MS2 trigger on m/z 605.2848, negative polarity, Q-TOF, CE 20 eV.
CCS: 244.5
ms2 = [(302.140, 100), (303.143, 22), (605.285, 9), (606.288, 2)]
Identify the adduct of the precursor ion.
[2M-H]-
Formula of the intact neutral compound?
C17H21NO4
